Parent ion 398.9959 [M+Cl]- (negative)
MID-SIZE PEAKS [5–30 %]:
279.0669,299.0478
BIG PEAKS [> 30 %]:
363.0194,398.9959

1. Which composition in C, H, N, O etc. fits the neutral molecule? C12H20Cl4N2O2
2. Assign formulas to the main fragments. 363.0194 C12H19Cl4N2O2-, 299.0478 C11H18Cl3N2O-, 279.0669 C11H17Cl2N2O2-
3. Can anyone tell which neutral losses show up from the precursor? ClH (hydrogen chloride) to 363.0194
4. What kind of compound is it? Carboxylic acids and derivatives / Carboxylic acid derivatives
5. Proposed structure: O=C(NCCCCCCCCNC(=O)C(Cl)Cl)C(Cl)Cl
6. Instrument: Orbitrap ID-X
7. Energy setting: NCE 15/20/60 merged
